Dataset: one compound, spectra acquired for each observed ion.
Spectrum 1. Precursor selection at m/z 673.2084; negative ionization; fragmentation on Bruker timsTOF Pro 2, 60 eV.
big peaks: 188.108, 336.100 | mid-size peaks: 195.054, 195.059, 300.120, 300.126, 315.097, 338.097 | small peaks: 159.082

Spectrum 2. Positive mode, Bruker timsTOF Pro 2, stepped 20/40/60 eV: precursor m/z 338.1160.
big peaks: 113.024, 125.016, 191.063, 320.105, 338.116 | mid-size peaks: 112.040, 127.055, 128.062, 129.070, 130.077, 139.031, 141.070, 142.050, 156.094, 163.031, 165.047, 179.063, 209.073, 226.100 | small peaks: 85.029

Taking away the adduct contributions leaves 337.1078 from 673.2084 as [2M-H]-, 337.1087 from 338.1160 as [M+H]+.
- Formula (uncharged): C17H20ClNO4
- Exercise: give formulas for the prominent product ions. from the [M+H]+ precursor, 320.105 C17H19ClNO3+, 191.063 C12H12Cl+, 163.031 C10H8Cl+, 125.016 C7H6Cl+, 113.024 C5H5O3+
- Putative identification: 2-({[4-(2-chlorophenyl)oxan-4-yl]methyl}carbamoyl)cyclopropane-1-carboxylic acid
- Write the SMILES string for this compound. O=C(O)C1CC1C(=O)NCC1(c2ccccc2Cl)CCOCC1
